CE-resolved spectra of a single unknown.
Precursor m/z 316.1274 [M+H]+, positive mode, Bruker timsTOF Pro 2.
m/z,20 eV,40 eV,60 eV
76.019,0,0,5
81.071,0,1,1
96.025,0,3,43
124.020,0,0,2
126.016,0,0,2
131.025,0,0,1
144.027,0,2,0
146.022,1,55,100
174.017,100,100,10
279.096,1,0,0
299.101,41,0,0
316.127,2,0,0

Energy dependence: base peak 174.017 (C7H3F3NO+) at low CE -> 146.022 (C6H3F3N+) at high CE.
FRAGMENTS	299.101 C14H14F3N2O2+, 174.017 C7H3F3NO+, 146.022 C6H3F3N+
FORMULA	C14H16F3N3O2
SMILES	NC(=O)C1CCCC(NC(=O)c2cccnc2C(F)(F)F)C1
